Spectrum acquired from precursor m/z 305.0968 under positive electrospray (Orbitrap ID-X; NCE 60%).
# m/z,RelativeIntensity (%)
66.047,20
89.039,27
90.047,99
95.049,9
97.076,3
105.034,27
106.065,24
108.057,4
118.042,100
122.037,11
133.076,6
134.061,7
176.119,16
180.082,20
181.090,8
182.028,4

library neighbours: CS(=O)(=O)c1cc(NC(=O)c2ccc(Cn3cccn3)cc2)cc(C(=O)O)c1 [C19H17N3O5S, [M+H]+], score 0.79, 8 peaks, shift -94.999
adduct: [M+H]+
neutral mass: 304.0882
candidate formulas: C12H17FN2O4S (+0.7 ppm), C12H23ClF2S2 (-0.8 ppm), C13H13FN6S (-3.7 ppm), C15H16N2O3S (+4.5 ppm), C15H16F4S (-4.5 ppm); 30 CHNOPSFCl formulas within 5 ppm
formula: C15H16N2O3S
groups: amide, sulfone, aniline nitrogen, benzene ring
smiles: CS(=O)(=O)c1ccc(NCc2ccc(C(N)=O)cc2)cc1
